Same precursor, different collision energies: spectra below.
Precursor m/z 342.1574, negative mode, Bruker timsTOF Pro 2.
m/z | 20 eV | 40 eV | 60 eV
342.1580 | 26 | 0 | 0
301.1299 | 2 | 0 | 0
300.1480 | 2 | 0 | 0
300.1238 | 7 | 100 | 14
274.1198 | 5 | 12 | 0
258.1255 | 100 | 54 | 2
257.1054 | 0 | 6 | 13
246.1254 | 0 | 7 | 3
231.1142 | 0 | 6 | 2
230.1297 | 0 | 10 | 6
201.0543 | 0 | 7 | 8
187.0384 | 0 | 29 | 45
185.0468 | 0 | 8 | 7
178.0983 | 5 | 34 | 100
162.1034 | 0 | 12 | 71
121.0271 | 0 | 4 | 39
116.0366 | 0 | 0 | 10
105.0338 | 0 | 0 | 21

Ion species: [M-H]-. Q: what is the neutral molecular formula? C17H21N5O3. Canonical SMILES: Cc1oc2ncn(C)c(=O)c2c1C(=O)Nc1cc(CC(C)(C)C)n[nH]1. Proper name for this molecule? N-[3-(2,2-dimethylpropyl)-1H-pyrazol-5-yl]-3,6-dimethyl-4-oxo-3H,4H-furo[2,3-d]pyrimidine-5-carboxamide.
